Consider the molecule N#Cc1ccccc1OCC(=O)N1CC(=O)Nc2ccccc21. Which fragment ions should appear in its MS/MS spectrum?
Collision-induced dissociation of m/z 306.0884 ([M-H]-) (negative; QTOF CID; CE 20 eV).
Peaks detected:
#peak_mz	Abund	annotation
306.089	999	C17H12N3O3-
118.030	958	C7H4NO-
147.056	304	C8H7N2O-
145.041	227	C8H5N2O-
158.024	74	C9H4NO2-
187.051	24	C10H7N2O2-
Collision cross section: 170.2
